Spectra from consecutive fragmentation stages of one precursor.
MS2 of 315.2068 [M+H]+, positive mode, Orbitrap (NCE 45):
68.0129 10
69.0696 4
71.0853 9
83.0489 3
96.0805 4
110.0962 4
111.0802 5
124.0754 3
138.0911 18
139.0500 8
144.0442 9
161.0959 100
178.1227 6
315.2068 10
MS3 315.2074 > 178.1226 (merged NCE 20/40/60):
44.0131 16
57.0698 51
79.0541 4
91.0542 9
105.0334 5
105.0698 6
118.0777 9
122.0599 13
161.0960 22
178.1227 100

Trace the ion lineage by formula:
C19H27N2O2+ -(C8H11NO)-> C11H16NO+
{"formula": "C19H26N2O2", "smiles": "CC1(C)CC(=O)C=C(NNC(=O)c2ccc(C(C)(C)C)cc2)C1"}
